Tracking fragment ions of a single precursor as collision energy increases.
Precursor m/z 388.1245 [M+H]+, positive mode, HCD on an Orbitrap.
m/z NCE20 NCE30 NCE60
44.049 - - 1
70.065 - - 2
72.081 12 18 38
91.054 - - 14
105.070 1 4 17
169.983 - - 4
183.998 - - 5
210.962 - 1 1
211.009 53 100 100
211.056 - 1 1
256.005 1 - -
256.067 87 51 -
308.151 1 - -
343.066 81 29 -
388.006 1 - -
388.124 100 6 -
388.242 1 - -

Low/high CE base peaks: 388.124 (C20H23ClN3OS+) / 211.009 (C9H8ClN2S+).
Candidate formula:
C20H22ClN3OS
Putative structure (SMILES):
CN(C)CCN(C(=O)CCc1ccccc1)c1nc2c(Cl)cccc2s1
